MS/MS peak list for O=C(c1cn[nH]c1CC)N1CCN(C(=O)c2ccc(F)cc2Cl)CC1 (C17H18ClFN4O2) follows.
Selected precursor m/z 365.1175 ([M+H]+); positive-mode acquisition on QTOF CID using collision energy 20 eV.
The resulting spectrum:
123.0562 100
156.9862 5 C7H3ClFO+
243.0704 7 C11H13ClFN2O+
365.1184 4 C17H19ClFN4O2+
Collision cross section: 187.1
